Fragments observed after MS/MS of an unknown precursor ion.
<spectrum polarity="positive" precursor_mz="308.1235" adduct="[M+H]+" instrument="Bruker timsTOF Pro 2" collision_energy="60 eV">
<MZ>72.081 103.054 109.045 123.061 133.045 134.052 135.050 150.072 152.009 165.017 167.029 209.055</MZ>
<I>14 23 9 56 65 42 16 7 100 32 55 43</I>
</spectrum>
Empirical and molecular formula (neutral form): C15H18FN3OS
Molecule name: (2S)-2-amino-N-[4-(4-fluorophenyl)-5-methyl-1,3-thiazol-2-yl]-3-methylbutanamide
Canonical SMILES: Cc1sc(NC(=O)C(N)C(C)C)nc1-c1ccc(F)cc1
